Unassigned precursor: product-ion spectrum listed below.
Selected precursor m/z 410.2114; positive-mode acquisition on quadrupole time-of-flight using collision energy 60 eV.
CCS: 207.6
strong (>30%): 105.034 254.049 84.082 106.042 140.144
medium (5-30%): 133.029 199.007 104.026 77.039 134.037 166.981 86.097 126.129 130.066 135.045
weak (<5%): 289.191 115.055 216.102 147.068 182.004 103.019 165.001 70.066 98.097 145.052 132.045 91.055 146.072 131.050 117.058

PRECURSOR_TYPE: [M+H]+. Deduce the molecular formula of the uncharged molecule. C20H31N3O4S. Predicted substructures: amide, methoxy, tertiary amine, sulfonamide, benzene ring, pyrrolidine. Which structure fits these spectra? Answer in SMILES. COc1ccc(C(=O)NCC2CCCN2CC(C)C)cc1S(=O)(=O)NC1CC1.
